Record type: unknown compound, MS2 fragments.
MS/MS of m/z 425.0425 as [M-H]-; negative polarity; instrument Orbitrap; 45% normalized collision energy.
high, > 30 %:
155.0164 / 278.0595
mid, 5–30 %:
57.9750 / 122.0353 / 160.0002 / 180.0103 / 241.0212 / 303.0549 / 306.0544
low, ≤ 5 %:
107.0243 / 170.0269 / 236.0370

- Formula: C16H18N4O4S3
- Structure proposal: CCSc1nnc(NC(=O)C2CCC(=O)N2S(=O)(=O)c2ccc(C)cc2)s1
- Common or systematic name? N-[5-(ETHYLSULFANYL)-1,3,4-THIADIAZOL-2-YL]-1-(4-METHYLBENZENESULFONYL)-5-OXOPYRROLIDINE-2-CARBOXAMIDE
